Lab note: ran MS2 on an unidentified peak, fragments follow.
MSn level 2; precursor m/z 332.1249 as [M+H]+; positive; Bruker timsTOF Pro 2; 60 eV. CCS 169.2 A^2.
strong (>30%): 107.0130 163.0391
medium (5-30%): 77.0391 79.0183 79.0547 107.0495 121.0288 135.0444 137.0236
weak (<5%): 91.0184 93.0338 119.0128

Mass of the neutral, [M+H]+ basis: 332.1249 - 1.0073 = 331.1176 Da
Accurate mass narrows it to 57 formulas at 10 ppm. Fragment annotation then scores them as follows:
C13H18FN3O6 -1.0 ppm, 100%
C16H17N3O5 +2.4 ppm, 100%
C14H22NO6P -2.6 ppm, 100%
C11H18ClN7O3 +5.0 ppm, 100%
C14H14FN7O2 -5.1 ppm, 100%
Tie-break: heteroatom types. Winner C16H17N3O5 (+2.4 ppm, RDBE 10); runner-up C13H18FN3O6 needs more element kinds.
Interpreting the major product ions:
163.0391 C9H7O3+, loss of C7H11N3O2
107.0495 C7H7O+, loss of C9H11N3O4
107.0130 C6H3O2+, loss of C10H15N3O3
79.0547 C6H7+, loss of C10H11N3O5
77.0391 C6H5+, loss of C10H13N3O5; phenyl
Observed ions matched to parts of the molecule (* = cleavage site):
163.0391 *C(=O)c1cccc2c1OCCO2
Final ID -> c12c(cccc1C(=O)NC1COCC1Oc1cn[nH]c1)OCCO2 | C16H17N3O5
